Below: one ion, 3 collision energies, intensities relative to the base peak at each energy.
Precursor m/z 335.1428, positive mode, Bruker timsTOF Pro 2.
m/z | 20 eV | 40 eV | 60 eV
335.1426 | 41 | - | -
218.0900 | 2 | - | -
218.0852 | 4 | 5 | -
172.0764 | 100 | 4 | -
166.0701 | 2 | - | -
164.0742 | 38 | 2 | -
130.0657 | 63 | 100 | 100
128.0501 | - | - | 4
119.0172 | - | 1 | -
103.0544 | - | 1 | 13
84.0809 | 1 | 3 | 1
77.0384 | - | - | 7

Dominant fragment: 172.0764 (C11H10NO+) at low energy, 130.0657 (C9H8N+) at high energy.
Q: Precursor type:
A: [M+H]+
Q: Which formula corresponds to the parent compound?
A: C17H22N2O3S
Q: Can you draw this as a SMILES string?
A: CCN(C(=O)CCn1ccc2ccccc21)C1CCS(=O)(=O)C1
